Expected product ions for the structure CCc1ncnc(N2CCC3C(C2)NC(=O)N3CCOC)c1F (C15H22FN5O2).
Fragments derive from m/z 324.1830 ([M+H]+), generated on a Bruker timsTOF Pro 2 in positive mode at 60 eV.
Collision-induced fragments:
80.0503	14
112.0437	21	C5H5FN2+
125.0514	34	C6H6FN2+
127.0616	18
139.0546	36
142.0783	16	C6H9FN3+
154.0780	100	C7H9FN3+
166.0778	9	C8H9FN3+
178.0762	11	C9H9FN3+
190.0778	9	C10H9FN3+
191.0860	33
206.1096	42	C11H13FN3+
